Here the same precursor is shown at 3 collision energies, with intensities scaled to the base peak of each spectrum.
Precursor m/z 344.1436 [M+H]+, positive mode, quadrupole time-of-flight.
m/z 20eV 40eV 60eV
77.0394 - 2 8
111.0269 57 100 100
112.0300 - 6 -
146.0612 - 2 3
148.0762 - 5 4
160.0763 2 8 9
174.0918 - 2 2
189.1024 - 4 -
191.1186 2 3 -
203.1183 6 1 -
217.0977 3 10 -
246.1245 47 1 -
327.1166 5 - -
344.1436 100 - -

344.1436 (C18H22N3O2S+) rules the low-energy spectrum, and 111.0269 (C6H7S+) rules the high-energy one.
Q: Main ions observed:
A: 246.1245 C13H16N3O2+, 111.0269 C6H7S+
Q: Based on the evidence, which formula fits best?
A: C18H21N3O2S
Q: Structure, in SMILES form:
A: Cc1cscc1CNC(=O)N1CC2CC(C1)c1cccc(=O)n1C2
